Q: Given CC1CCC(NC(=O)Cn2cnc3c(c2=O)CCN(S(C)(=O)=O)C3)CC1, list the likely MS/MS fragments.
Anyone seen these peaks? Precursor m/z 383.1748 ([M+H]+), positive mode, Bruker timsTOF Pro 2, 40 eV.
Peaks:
INTENSE (>30%): m/z 162.0669 [C8H8N3O+] 190.0616 [C9H8N3O2+] 270.0542 [C10H12N3O4S+]
MODERATE (5-30%): m/z 134.0716 [C7H8N3+] 164.0816 [C8H10N3O+] 214.0653 242.0597
FAINT (<5%): m/z 97.1019 [C7H13+] 107.0608 [C6H7N2+] 272.0516
